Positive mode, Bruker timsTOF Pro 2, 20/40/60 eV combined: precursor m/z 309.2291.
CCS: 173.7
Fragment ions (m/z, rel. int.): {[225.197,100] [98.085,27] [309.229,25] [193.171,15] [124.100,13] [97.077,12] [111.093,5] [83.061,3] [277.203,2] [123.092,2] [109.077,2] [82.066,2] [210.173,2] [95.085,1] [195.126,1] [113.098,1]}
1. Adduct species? [M+H]+
2. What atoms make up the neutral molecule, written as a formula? C16H28N4O2
3. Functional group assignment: methoxy, tertiary amine, piperazine
4. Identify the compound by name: 4-(2-cyclopentyl-2-methoxyethyl)-1-methyl-2-(3-methyl-1,2,4-oxadiazol-5-yl)piperazine
5. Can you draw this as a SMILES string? COC(CN1CCN(C)C(c2nc(C)no2)C1)C1CCCC1
